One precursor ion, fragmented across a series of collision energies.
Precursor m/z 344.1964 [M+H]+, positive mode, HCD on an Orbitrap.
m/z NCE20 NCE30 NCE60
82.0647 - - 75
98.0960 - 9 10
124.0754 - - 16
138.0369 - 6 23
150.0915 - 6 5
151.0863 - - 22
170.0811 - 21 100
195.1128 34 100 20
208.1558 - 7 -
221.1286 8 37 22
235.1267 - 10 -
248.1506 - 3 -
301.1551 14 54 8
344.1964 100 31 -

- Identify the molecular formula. C19H25N3O3
- Structure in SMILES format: COc1ccccc1N1CCN(C(=O)c2nc(C(C)C)oc2C)CC1
- Compound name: 1-(2-METHOXYPHENYL)-4-[5-METHYL-2-(PROPAN-2-YL)-1,3-OXAZOLE-4-CARBONYL]PIPERAZINE
